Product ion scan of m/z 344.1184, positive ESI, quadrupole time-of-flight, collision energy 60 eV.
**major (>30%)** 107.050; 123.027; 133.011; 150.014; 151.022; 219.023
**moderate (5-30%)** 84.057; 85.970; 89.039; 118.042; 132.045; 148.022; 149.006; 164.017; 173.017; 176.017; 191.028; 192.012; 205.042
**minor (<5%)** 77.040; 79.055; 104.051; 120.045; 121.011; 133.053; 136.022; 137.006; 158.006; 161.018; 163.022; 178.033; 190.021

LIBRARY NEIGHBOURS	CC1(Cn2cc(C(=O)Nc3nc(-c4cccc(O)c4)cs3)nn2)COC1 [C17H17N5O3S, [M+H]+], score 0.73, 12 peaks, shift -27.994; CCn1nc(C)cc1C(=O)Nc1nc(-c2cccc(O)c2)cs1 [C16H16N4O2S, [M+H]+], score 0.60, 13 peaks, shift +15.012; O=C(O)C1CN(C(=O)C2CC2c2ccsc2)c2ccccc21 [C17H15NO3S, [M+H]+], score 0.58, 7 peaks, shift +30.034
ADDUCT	[M+H]+
CANDIDATE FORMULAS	C17H23Cl2NO2 (+1.6 ppm), C16H17N5O2S (+2.4 ppm), C8H18F5N5O2S (+2.9 ppm), C20H19ClFNO (-8.2 ppm), C13H13N9O3 (-8.8 ppm); 72 CHNOPSFCl formulas within 10 ppm
FORMULA	C16H17N5O2S
FRAGMENTS	219.023 C10H7N2O2S+, 191.028 C9H7N2OS+, 84.057 C3H6N3+
SMILES	CC(C)Oc1ccc(-c2csc(NC(=O)c3cnnn3C)n2)cc1
